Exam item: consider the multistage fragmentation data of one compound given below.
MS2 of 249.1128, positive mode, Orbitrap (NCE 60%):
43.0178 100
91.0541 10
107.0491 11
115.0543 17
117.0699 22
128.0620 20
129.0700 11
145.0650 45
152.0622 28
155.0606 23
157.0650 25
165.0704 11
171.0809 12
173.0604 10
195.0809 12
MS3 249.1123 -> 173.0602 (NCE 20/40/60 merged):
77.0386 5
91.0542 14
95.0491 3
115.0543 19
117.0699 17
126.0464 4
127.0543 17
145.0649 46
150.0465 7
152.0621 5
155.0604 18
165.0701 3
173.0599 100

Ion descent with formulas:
C14H17O4+ -(C3H8O2)-> C11H9O2+
Question: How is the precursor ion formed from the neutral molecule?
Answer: [M+H]+
Question: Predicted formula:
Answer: C14H16O4
Question: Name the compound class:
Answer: Organoheterocyclic compounds > Benzopyrans > 2-benzopyrans
Question: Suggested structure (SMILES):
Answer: CC(=O)CCCC1Cc2cccc(O)c2C(=O)O1
Question: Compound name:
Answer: 3-(4-Oxopentyl)-8-hydroxy-3,4-dihydro-1H-2-benzopyran-1-one
